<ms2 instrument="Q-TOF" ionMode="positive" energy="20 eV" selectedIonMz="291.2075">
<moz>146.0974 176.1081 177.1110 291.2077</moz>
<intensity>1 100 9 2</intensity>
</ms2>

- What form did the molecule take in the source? [M+H]+
- Candidate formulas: C10H26N8S (+0.4 ppm), C14H27FN2O3 (-1.2 ppm), C17H26N2O2 (+2.7 ppm), C16H31ClO2 (-3.6 ppm), C12H27ClN6 (+5.7 ppm); 9 CHNOPSFCl formulas within 10 ppm
- Neutral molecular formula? C17H26N2O2
- Suggested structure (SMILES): OC1CCC(NCc2ccccc2N2CCOCC2)CC1
